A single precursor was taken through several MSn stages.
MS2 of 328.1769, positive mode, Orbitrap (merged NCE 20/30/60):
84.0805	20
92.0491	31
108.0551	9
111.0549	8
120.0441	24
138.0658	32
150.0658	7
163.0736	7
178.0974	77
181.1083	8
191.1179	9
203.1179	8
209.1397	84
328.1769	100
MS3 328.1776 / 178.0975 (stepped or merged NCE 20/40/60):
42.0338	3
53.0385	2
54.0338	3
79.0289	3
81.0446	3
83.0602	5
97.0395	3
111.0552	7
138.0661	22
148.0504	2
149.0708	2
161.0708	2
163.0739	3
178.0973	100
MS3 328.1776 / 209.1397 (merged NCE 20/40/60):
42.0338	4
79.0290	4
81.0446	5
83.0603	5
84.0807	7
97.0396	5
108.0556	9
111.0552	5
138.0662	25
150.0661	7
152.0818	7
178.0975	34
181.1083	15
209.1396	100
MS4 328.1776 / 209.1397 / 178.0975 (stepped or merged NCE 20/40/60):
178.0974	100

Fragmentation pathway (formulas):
C17H22N5O2+, minus C8H10N2O gives C9H12N3O+
C17H22N5O2+, minus C7H5NO gives C10H17N4O+, minus CH5N gives C9H12N3O+
- What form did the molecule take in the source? [M+H]+
- Which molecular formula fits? C17H21N5O2
- Which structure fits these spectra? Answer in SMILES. COc1nccnc1N1CCC(N(C)C(=O)Cc2cccnc2)C1
